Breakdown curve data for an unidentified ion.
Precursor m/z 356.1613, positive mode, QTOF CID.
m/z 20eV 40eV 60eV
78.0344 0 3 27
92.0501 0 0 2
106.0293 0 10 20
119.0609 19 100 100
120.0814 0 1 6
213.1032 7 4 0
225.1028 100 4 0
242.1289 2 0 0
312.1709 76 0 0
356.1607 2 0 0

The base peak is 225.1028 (C14H13N2O+) when the collision energy is low and 119.0609 (C7H7N2+) when it is high.
ADDUCT: [M+H]+
FRAGMENTS: 312.1709 C18H22N3O2+; 225.1028 C14H13N2O+; 119.0609 C7H7N2+; 106.0293 C6H4NO+; 78.0344 C5H4N+
FORMULA: C19H21N3O4
SMILES: C(NC(=O)C(C)(C)C(=O)O)c1ccc(N(C)C(=O)c2ccncc2)cc1
